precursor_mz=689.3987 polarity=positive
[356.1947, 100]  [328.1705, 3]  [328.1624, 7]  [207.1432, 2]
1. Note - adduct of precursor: [2M+Na]+
2. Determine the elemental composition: C18H27N3O3
3. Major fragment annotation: 356.1947 C18H27N3NaO3+; 328.1624 C16H23N3NaO3+
4. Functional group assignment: amide, pyridine, piperidine
5. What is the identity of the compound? N-{[1-(2-ethoxypyridine-3-carbonyl)piperidin-3-yl]methyl}-2-methylpropanamide
6. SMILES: CCOc1ncccc1C(=O)N1CCCC(CNC(=O)C(C)C)C1
7. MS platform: Bruker timsTOF Pro 2
8. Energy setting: 60 eV
9. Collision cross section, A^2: 253.1
